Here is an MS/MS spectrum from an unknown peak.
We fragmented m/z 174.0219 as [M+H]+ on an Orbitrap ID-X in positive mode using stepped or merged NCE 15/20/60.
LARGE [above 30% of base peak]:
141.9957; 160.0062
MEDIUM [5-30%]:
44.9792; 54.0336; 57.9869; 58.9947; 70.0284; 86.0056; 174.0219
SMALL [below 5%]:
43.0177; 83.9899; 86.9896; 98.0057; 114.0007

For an [M+H]+ ion, the uncharged species has mass 174.0219 - 1.0073 = 173.0146 Da.
Within 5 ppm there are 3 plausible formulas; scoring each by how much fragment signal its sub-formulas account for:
C6H7NO3S -0.2 ppm, 100%
C4H9F2NS2 +1.0 ppm, 54%
C4HF2N5O -1.7 ppm, 44%
A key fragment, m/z 141.9957, matches C5H4NO2S+ derived from C6H7NO3S and has no counterpart in C4H9F2NS2.
Most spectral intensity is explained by C6H7NO3S; it sits at -0.2 ppm with RDBE 4.
Main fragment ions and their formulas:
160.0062 C5H6NO3S+, loss of CH2
141.9957 C5H4NO2S+, loss of methanol (CH4O)
114.0007 C4H4NOS+, loss of C2H4O2
86.0056 C3H4NS+, loss of C3H4O3
83.9899 C3H2NS+, loss of C3H6O3
Fragmentation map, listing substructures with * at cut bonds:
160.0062 *OCc1ncc(C(=O)O)s1
141.9957 *Cc1ncc(C(=O)O)s1
114.0007 *OCc1ncc(*)s1
86.0056 *c1cnc(*)s1
So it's COCc1ncc(C(=O)O)s1, which fits C6H7NO3S.
